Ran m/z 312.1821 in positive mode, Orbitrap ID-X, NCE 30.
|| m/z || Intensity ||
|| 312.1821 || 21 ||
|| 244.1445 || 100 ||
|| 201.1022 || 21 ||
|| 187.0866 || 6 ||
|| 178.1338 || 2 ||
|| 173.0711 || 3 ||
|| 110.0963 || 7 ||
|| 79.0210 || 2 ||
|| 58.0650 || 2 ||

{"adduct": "[M+H]+", "formula": "C17H21N5O", "smiles": "O=c1[nH]c2ccccc2n1C1CCN(CCn2cccn2)CC1"}
